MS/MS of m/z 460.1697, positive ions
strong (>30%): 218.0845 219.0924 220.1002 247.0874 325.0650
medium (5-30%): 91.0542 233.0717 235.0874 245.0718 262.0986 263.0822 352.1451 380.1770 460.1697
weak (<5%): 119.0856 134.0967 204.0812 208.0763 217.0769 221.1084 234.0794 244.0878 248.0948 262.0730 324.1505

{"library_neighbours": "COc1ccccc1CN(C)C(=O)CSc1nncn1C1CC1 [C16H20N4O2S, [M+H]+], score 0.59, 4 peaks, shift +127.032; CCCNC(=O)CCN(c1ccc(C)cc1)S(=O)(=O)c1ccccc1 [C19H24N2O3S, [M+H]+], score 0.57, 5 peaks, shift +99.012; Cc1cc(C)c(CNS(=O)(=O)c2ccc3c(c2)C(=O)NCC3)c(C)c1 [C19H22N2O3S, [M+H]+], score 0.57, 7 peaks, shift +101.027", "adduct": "[M+H]+", "formula": "C26H25N3O3S", "fragments": "380.1770 C25H22N3O+, 352.1451 C23H18N3O+, 324.1505 C22H18N3+, 262.0986 C16H12N3O+, 247.0874 C16H11N2O+, 245.0718 C16H9N2O+, 219.0924 C15H11N2+, 91.0542 C7H7+", "smiles": "C(C)C(NC(=O)c1c(NS(C)(=O)=O)c(-c2ccccc2)nc2ccccc12)c1ccccc1", "name": "Pavinetant", "instrument": "Orbitrap ID-X", "collision_energy": "NCE 20/30/45/60 merged"}
